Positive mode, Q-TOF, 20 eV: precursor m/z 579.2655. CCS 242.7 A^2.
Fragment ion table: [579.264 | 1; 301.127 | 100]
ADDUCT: [2M+Na]+
FORMULA: C13H18N4O3
FRAGMENTS: 301.127 C13H18N4NaO3+
